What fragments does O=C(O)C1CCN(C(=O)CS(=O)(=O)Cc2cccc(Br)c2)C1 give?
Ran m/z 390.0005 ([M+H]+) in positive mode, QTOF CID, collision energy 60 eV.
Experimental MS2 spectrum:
m/z 70.066 0.03 = C4H8N+; 89.039 0.17 = C7H5+; 90.047 0.33 = C7H6+; 98.061 0.04 = C5H8NO+; 104.063 0.03; 112.075 0.02 = C6H10NO+; 168.965 1.00 = C7H6Br+; 182.982 0.03.
